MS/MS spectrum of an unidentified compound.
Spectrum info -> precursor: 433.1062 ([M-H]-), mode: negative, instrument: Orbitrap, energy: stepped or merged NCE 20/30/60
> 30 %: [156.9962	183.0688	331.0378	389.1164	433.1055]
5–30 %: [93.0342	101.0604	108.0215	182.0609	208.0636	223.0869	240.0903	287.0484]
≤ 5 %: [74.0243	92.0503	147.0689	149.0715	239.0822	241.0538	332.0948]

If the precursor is [M-H]-, then M = 433.1062 + 1.0073 = 434.1135 Da.
141 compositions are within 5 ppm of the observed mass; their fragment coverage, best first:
C21H23FN2O3S2 +0.1 ppm, 100%
C13H19FN8O6S +0.6 ppm, 100%
C14H23N6O6PS -0.6 ppm, 100%
C12H17F2N10O4P -1.2 ppm, 100%
C20H22N2O7S -3.0 ppm, 100%
Coverage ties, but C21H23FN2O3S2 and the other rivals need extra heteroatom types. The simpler C20H22N2O7S is right (-3.0 ppm; RDBE 11).
Key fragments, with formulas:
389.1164 C19H21N2O5S-, loss of carbon dioxide (CO2)
331.0378 C15H11N2O5S-, loss of C5H10O2
287.0484 C14H11N2O3S-, loss of C6H10O4
156.9962 C6H5O3S-, loss of C14H16N2O4
149.0715 C8H9N2O-, loss of C12H12O6S
101.0604 C5H9O2-, loss of C15H12N2O5S
93.0342 C6H5O-, loss of C14H16N2O6S
Substructures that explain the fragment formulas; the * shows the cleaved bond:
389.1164 *CNC(=O)c1ccccc1NS(=O)(=O)c1ccc(OC(=O)C(C)(C)C)cc1
331.0378 *c1ccc(S(=O)(=O)Nc2ccccc2C(=O)NCC(=O)O)cc1
287.0484 *CNC(=O)c1ccccc1NS(=O)(=O)c1ccc(*)cc1
156.9962 *Oc1ccc(S(*)(=O)=O)cc1
Final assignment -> Sivelestat, C20H22N2O7S, CC(C)(C)C(=O)Oc1ccc(S(=O)(=O)Nc2ccccc2C(=O)NCC(=O)O)cc1
What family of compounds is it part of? Benzoic acids and derivatives
